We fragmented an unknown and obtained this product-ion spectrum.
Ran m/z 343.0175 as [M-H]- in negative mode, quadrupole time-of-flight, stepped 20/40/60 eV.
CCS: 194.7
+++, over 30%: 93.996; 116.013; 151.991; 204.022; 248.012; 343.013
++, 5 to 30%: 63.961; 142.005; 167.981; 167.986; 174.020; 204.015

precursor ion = C13H12ClN2O5S-
formula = C13H13ClN2O5S
rdbe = 8
smiles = CNS(=O)(=O)c1cc(C(=O)Nc2ccc(Cl)cc2O)c(C)o1
name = N-(4-chloro-2-hydroxyphenyl)-2-methyl-5-(methylsulfamoyl)furan-3-carboxamide
